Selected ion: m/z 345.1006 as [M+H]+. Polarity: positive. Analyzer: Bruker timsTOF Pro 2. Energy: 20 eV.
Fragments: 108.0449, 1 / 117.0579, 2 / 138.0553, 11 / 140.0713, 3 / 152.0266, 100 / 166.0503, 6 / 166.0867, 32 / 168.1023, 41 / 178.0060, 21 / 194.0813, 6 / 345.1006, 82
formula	C18H17ClN2O3
smiles	CCOc1ccc(NC(=O)c2cc3ccc(Cl)cc3[nH]2)cc1OC
name	6-chloro-N-(4-ethoxy-3-methoxyphenyl)-1H-indole-2-carboxamide
